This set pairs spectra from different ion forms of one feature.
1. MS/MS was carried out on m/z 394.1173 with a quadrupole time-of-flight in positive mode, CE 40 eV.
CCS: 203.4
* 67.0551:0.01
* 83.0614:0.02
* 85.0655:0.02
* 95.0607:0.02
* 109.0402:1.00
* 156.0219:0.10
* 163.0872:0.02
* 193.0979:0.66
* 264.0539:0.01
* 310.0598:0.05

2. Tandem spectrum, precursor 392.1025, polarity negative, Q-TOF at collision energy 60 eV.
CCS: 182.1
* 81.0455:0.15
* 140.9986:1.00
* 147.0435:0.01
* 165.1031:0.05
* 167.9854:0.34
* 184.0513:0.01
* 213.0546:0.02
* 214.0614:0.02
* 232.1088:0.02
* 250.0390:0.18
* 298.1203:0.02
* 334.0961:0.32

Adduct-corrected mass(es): 393.1100 from 394.1173 as [M+H]+; 393.1098 from 392.1025 as [M-H]-.
- Which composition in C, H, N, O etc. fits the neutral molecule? C18H20ClN3O5
- Fragmentation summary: from the [M+H]+ precursor, 310.0598 C13H13ClN3O4+; 193.0979 C10H13N2O2+; 156.0219 C7H7ClNO+; 109.0402 C5H5N2O+
- What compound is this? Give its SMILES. Cc1c(C(=O)Nc2ccc(OCC(=O)O)c(Cl)c2)cnn1C1CCOCC1
